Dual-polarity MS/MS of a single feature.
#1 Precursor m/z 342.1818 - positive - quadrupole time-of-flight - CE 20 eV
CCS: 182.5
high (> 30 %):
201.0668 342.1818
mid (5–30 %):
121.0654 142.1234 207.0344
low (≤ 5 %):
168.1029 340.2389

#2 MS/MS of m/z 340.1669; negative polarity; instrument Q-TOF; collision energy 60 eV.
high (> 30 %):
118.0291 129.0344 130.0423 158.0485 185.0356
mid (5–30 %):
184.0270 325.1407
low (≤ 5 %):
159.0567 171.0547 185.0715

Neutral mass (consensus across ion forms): 341.1745 from 342.1818 as [M+H]+; 341.1742 from 340.1669 as [M-H]-
{"formula": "C19H23N3O3", "fragments": "from the [M-H]- precursor, 325.1407 C18H19N3O3-; 185.0356 C10H5N2O2-; 184.0270 C10H4N2O2-; 158.0485 C9H6N2O-; 130.0423 C7H4N3-", "smiles": "COc1ccc(-c2n[nH]cc2C(=O)N2CCOC3CCCCC32)cc1"}
